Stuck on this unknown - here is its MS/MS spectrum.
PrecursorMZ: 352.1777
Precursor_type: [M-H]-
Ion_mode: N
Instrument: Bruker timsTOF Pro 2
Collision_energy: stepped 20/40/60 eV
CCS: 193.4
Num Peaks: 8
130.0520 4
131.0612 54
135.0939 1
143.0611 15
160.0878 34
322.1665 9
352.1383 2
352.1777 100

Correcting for [M-H]-, the parent compound comes out at 352.1777 + 1.0073 = 353.1850 Da.
Formula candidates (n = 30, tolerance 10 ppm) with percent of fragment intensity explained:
C19H23N5O2 -0.6 ppm, 95%
C14H24ClN9 +1.9 ppm, 89%
C16H24FN5O3 -3.8 ppm, 89%
C17H28N3O3P -5.2 ppm, 89%
C18H28ClN3O2 -5.7 ppm, 89%
Under C19H23N5O2, m/z 322.1665 reads as C18H20N5O-; under C14H24ClN9 it has no valid formula.
Formula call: C19H23N5O2 | -0.6 ppm | RDBE 11
Consistent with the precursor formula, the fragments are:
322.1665 C18H20N5O-, loss of formaldehyde (CH2O)
160.0878 C9H10N3-, loss of C10H12N2O2
143.0611 C9H7N2-, loss of C10H15N3O2
131.0612 C8H7N2-, loss of C11H15N3O2
130.0520 C8H6N2-, loss of C11H16N3O2
Final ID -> Cn1nccc1C1OCCCC1C(=O)NCCc1nc2ccccc2[nH]1 | C19H23N5O2
